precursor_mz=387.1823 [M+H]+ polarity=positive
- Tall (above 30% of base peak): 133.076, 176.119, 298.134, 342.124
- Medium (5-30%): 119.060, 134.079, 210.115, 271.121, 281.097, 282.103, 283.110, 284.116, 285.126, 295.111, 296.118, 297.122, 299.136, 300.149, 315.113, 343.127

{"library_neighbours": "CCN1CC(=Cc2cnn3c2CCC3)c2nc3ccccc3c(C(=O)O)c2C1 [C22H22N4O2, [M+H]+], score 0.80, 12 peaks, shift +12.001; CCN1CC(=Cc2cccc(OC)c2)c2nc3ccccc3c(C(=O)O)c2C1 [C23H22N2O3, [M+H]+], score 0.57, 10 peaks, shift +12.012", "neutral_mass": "386.1743", "candidate_formulas": "C16H27F4N2O2P (+1.0 ppm), C23H22N4O2 (+1.9 ppm), C14H28ClFN4O5 (+4.7 ppm), C17H27ClN4O4 (+7.6 ppm); 93 CHNOPSFCl formulas within 10 ppm", "formula": "C23H22N4O2", "fragments": "342.124 C21H16N3O2+, 300.149 C20H18N3+, 298.134 C20H16N3+, 296.118 C20H14N3+, 282.103 C19H12N3+", "neutral_losses": "C2H7N (dimethylamine or ethylamine) to 342.124", "smiles": "CCN1CC(=Cc2cc(C#N)n(C)c2C)c2nc3ccccc3c(C(=O)O)c2C1", "instrument": "Bruker timsTOF Pro 2", "collision_energy": "40 eV", "ccs": "204.0"}
